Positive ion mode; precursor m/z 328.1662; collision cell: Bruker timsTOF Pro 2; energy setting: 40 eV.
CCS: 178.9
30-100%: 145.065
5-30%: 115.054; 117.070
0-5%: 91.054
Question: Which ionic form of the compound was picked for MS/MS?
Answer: [M+H]+
Question: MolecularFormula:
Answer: C18H21N3O3
Question: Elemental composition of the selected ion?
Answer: C18H22N3O3+
Question: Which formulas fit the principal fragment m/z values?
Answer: 145.065 C10H9O+; 117.070 C9H9+; 115.054 C9H7+
Question: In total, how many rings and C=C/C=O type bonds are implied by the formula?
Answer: 10
Question: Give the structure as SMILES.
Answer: Cc1noc(C2C(C)OCCN2C(=O)c2ccc3c(c2)CCC3)n1
Question: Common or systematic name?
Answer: (2R,3S)-4-(2,3-dihydro-1H-indene-5-carbonyl)-2-methyl-3-(3-methyl-1,2,4-oxadiazol-5-yl)morpholine
